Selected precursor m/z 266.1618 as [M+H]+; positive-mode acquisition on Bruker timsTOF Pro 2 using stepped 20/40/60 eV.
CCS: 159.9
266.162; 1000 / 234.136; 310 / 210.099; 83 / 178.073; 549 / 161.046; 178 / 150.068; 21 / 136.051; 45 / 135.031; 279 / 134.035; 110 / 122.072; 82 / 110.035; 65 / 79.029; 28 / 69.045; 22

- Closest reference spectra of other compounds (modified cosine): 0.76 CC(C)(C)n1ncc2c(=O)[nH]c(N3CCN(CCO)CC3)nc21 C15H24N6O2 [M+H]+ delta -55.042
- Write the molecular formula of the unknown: C12H19N5O2
- Groups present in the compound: methoxy; pyrazole; pyrimidine
- Enter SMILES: COCCN(CC(C)C)c1nc(=O)c2cn[nH]c2[nH]1
